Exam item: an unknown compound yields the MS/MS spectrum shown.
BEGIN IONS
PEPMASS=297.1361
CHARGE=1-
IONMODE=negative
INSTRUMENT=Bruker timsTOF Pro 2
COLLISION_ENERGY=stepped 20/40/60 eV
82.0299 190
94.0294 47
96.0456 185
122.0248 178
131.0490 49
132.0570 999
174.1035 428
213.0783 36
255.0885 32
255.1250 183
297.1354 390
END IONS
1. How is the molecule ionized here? [M-H]-
2. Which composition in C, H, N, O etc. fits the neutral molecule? C16H18N4O2
3. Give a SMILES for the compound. Cc1cc(CC(=O)Nc2nc3ccccc3n2C(C)C)no1
